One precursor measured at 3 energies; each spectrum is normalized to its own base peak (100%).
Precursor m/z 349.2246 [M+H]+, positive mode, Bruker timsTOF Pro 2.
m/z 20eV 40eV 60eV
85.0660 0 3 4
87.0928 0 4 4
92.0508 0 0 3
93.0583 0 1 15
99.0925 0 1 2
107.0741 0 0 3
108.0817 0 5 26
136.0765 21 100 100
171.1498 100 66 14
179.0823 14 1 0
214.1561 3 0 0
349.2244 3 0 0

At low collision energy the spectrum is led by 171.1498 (C9H19N2O+); at high energy, 136.0765 (C8H10NO+) takes over.
- Formula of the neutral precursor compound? C18H28N4O3
- What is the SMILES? Cc1cc(C)c(CNC(=O)N2CCN(CC3CCCO3)CC2)c(=O)[nH]1
- What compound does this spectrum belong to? N-[(4,6-dimethyl-2-oxo-1,2-dihydropyridin-3-yl)methyl]-4-[(oxolan-2-yl)methyl]piperazine-1-carboxamide
